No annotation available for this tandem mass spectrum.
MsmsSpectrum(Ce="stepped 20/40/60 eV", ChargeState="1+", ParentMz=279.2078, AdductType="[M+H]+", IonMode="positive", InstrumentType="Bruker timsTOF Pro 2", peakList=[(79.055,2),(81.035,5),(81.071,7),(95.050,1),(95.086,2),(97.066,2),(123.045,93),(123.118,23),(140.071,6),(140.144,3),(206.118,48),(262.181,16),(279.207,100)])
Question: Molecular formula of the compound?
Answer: C16H26N2O2
Question: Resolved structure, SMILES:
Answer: Cc1cc(C(=O)NC2CC(C)(C)NC(C)(C)C2)c(C)o1
